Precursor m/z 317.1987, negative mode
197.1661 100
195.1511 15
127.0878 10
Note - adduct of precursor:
[M-H]-
Based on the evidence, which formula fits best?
C17H26N4O2
Single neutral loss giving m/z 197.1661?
C6H4N2O
Tentative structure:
CC(C)C(C)NC(=O)C1CCN(C(=O)Nc2ccncc2)CC1
Can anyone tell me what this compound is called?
N4-(3-methylbutan-2-yl)-N1-(pyridin-4-yl)piperidine-1,4-dicarboxamide
MS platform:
Bruker timsTOF Pro 2
Collision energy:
40 eV
Collision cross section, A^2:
178.8
